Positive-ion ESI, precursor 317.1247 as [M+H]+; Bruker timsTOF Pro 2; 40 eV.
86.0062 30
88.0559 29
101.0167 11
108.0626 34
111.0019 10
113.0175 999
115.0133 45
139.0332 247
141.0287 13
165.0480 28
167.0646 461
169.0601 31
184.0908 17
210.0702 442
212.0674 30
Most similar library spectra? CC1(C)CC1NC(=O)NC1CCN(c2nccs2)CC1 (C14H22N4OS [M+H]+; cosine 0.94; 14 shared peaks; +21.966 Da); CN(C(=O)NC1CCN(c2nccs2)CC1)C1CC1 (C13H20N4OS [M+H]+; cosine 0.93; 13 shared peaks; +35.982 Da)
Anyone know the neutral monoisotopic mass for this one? 316.1169
Which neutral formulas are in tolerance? C13H18F2N4OS (+1.5 ppm), C10H19F3N4O2S (-2.1 ppm), C10H25ClN4OS2 (+5.0 ppm); 50 CHNOPSFCl formulas within 10 ppm
From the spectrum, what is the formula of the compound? C13H18F2N4OS
Fragmentation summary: 210.0702 C9H12N3OS+, 108.0626 C4H8F2N+, 86.0062 C3H4NS+
SMILES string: O=C(NC1CCN(c2nccs2)CC1)NC1CC(F)(F)C1
